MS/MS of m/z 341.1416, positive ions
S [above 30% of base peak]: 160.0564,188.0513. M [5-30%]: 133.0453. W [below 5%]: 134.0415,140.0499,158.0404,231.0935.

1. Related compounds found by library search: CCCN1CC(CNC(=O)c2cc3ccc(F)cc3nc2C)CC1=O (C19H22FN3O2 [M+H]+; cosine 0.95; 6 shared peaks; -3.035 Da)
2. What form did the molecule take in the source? [M+H]+
3. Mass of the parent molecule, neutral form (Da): 340.1336
4. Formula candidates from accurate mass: C18H17FN4O2 (+2.3 ppm), C10H21F5N4OS (-3.8 ppm), C15H23F3O3S (+6.8 ppm); 60 CHNOPSFCl formulas within 10 ppm
5. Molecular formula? C18H17FN4O2
6. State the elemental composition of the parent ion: C18H18FN4O2+
7. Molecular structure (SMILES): Cc1nc2cc(F)ccc2cc1C(=O)NC1CC(O)C1n1cccn1
8. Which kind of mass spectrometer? Bruker timsTOF Pro 2
9. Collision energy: 40 eV
10. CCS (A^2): 180.9
